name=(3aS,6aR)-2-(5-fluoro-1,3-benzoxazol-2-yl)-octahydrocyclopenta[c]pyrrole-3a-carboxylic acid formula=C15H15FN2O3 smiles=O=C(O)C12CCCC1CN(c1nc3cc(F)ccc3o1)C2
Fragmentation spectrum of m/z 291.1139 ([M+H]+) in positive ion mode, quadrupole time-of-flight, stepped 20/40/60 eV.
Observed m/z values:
291.115 100 C15H16FN2O3+
245.109 43 C14H14FN2O+
165.047 23 C8H6FN2O+
153.047 12 C7H6FN2O+
273.104 10 C15H14FN2O2+
93.070 6
91.055 5
77.039 5
111.025 4
81.070 4 C6H9+
83.030 2
203.063 2 C11H8FN2O+
CCS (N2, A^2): 163.0
